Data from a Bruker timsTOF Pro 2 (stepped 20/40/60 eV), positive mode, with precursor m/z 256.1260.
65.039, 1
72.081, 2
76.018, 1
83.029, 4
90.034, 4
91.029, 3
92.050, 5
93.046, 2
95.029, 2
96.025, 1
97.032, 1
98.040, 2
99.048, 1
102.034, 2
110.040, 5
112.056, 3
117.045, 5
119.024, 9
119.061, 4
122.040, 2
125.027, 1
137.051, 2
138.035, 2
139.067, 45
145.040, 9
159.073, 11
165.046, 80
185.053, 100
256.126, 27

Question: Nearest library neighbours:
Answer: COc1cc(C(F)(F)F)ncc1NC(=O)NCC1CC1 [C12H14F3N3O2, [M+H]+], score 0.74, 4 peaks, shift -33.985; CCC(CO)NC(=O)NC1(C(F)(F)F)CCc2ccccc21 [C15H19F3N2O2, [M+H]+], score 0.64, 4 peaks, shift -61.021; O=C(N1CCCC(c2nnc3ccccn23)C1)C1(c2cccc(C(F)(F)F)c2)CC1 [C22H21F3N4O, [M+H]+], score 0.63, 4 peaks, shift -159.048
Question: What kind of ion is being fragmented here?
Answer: [M+H]+
Question: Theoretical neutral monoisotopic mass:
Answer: 255.1183
Question: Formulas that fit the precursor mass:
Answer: C14H19ClFN (-1.1 ppm), C12H15F2N3O (+1.6 ppm), C9H16F3N3O2 (-2.9 ppm), C15H14FN3 (+6.1 ppm); 12 CHNOPSFCl formulas within 10 ppm
Question: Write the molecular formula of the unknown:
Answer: C12H15F2N3O
Question: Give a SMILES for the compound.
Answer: Cc1cc(NC(=O)NC2CC2C)cnc1C(F)F
